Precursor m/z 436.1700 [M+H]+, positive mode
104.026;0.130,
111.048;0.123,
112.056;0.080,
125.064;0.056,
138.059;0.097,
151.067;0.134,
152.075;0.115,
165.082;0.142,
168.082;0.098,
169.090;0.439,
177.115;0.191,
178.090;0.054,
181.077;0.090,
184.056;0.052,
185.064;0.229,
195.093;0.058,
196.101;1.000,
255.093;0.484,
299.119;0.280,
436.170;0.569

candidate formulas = C21H26FN3O4S (-0.2 ppm), C24H22F5NO (+1.3 ppm), C15H26ClN7O6 (-1.3 ppm), C14H30ClN3O10 (+1.7 ppm), C15H30N7O2PS2 (-2.9 ppm); 92 CHNOPSFCl formulas within 5 ppm
formula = C21H26FN3O4S
fragments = 177.115 C11H15NO+, 165.082 C9H10FN2+, 151.067 C8H8FN2+
rdbe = 10
smiles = CCN(CC)C(=O)c1ccc(S(=O)(=O)Nc2cc(F)cc(N3CCOCC3)c2)cc1
instrument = Orbitrap ID-X, MSn scans merged into one pseudo-MS2
collision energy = merged NCE 20/40/45/60
